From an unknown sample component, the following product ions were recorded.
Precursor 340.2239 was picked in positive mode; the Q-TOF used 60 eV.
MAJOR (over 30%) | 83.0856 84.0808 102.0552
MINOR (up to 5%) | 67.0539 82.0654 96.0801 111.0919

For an [M+H]+ ion, the uncharged species has mass 340.2239 - 1.0073 = 339.2166 Da.
Accurate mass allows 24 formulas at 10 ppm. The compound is C17H29N3O4 (+2.4 ppm, 5 rings plus double bonds).
Key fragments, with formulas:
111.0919 C6H11N2+, loss of C11H19NO4
102.0552 C4H8NO2+, loss of C13H22N2O2
84.0808 C5H10N+, loss of C12H20N2O4; tetrahydropyridinium (piperidine type)
83.0856 C6H11+, loss of C11H19N3O4
82.0654 C5H8N+, loss of C12H22N2O4
Putative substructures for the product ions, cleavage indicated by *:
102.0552 *CN(C)C(=O)OC
84.0808 *C1CCN(*)CC1
83.0856 *C1CCCCC1
82.0654 *C1CCN(*)CC1
This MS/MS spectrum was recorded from COC(=O)N(C)CC(=O)NC1CCN(C(=O)C2CCCCC2)CC1, which has the formula C17H29N3O4.
